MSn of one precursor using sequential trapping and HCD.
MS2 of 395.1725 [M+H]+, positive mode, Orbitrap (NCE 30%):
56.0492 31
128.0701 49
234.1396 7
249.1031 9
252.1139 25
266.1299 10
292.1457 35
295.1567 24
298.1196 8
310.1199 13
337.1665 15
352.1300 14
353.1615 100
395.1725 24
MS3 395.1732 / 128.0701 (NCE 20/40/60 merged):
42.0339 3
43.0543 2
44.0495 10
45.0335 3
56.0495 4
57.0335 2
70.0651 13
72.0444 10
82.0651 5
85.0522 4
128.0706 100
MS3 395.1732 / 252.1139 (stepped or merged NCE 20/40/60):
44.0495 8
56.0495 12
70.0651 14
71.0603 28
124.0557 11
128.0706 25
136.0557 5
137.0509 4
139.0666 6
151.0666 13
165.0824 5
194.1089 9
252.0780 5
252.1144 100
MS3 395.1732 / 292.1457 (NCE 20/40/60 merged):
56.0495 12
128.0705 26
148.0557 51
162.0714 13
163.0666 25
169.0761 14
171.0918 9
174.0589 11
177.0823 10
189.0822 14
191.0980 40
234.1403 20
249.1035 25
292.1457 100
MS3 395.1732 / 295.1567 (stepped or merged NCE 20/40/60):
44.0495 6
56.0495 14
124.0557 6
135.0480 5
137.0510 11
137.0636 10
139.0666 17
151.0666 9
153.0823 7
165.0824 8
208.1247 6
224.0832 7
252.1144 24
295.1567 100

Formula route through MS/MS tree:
C18H24FN4O5+, minus C12H14FN3O3 gives C6H10NO2+
C18H24FN4O5+, minus C6H9NO3 gives C12H15FN3O2+
C18H24FN4O5+, minus C3H5NO3 gives C15H19FN3O2+
C18H24FN4O5+, minus C4H4O3 gives C14H20FN4O2+
1. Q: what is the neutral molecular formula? C18H23FN4O5
2. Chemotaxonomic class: Piperazines
3. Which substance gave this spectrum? Eperezolid
4. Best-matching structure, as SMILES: C1C(CNC(C)=O)OC(=O)N1c1ccc(N2CCN(C(=O)CO)CC2)c(F)c1
